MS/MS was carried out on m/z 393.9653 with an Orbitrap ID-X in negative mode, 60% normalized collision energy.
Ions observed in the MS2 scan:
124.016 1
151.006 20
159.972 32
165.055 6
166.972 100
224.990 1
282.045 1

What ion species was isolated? [M-H]-
Exact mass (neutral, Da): 394.9721
Which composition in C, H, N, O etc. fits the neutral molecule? C16H11Cl2N3OS2
Key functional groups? amide, aniline nitrogen, benzene ring, thiophene, aryl chloride
Resolved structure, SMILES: O=C(NNC(=S)Nc1ccc(Cl)cc1)c1sc2ccccc2c1Cl
